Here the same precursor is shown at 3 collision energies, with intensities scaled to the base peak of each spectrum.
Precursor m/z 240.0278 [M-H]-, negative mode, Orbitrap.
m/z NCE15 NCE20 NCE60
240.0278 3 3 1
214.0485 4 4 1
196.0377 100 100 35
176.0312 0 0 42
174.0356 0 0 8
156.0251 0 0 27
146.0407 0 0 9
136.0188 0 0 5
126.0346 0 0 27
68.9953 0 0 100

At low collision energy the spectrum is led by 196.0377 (C10H5F3N-); at high energy, 68.9953 (CF3-) takes over.
fragments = 196.0377 C10H5F3N-; 176.0312 C10H4F2N-; 156.0251 C10H3FN-; 126.0346 C9H4N-; 68.9953 CF3-
formula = C11H6F3NO2
smiles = c1(C(F)(F)F)c(C(=O)O)cnc2ccccc12
name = 4-(trifluoromethyl)quinoline-3-carboxylic Acid
